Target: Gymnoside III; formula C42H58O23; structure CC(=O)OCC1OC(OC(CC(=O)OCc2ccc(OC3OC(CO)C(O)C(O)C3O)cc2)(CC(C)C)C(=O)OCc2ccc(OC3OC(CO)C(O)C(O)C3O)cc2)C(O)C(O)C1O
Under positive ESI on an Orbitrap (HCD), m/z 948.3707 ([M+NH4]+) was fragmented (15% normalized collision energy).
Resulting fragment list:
[107.0495 | 100.0; 205.0719 | 27.3; 213.0921 | 13.5; 297.1354 | 14.3; 311.1149 | 7.7; 367.1261 | 16.3; 395.1569 | 15.5; 473.1690 | 8.1]
